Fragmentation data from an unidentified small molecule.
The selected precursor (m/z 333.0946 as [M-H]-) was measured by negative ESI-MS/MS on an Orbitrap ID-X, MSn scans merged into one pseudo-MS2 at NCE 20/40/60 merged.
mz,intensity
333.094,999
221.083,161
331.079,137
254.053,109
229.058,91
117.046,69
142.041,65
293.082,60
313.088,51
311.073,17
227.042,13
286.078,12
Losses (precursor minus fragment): FH (hydrogen fluoride) to 313.088. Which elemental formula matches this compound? C19H12F2N4. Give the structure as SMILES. Fc1ccc(Nc2nc(-c3ccncc3)nc3ccccc23)cc1F.
